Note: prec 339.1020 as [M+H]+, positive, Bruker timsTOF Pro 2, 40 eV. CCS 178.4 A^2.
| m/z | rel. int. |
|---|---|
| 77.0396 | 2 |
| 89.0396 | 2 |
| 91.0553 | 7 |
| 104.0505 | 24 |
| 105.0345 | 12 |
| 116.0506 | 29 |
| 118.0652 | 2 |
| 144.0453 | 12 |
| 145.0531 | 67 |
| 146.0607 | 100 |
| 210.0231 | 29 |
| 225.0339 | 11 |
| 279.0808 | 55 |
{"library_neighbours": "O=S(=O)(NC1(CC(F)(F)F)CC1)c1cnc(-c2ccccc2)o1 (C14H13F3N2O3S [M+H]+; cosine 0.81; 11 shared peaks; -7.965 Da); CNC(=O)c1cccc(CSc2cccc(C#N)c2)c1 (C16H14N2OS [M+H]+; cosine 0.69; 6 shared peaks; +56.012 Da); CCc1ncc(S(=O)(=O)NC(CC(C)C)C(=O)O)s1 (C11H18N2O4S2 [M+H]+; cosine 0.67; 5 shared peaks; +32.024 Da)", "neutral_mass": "338.0936", "candidate_formulas": "C11H21ClF2O7 (+1.0 ppm), C15H18N2O5S (+3.2 ppm), C11H22F3O4PS (+5.5 ppm), C10H19ClN6O3S (+5.7 ppm), C15H25Cl2O2P (-6.5 ppm); 93 CHNOPSFCl formulas within 10 ppm", "formula": "C15H18N2O5S", "diagnostic_ions": "77.0396 = phenyl", "smiles": "COC(=O)C(NS(=O)(=O)c1cnc(-c2ccccc2)o1)C(C)C"}
